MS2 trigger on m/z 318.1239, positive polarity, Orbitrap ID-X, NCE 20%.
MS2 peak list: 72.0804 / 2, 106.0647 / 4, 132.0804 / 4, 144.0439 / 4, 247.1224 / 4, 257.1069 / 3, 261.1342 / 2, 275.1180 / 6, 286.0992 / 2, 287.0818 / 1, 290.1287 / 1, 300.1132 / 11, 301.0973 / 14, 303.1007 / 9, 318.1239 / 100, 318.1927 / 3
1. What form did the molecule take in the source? [M+H]+
2. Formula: C19H15N3O2
3. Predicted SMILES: Cn1cc(C2=C(c3cccc(N)c3)C(=O)NC2=O)c2ccccc21
4. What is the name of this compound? CP21R7
